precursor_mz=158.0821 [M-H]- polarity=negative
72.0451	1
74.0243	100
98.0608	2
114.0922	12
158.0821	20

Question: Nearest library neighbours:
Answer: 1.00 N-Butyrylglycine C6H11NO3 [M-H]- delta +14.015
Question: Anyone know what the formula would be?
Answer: C7H13NO3
Question: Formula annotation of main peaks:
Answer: 114.0922 C6H12NO-, 74.0243 C2H4NO2-
Question: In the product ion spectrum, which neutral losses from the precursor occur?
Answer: CO2 (carbon dioxide) to 114.0922
Question: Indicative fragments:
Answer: 74.0243 = glycinate
Question: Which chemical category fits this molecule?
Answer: Amino acids, peptides, and analogues
Question: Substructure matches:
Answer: carboxylic acid, amide
Question: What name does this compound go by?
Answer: N-Isovaleroylglycine
Question: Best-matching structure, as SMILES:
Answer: CC(C)CC(=O)NCC(=O)O
Question: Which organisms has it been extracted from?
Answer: Homo sapiens
Question: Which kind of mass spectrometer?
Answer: Orbitrap ID-X
Question: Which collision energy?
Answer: NCE 20
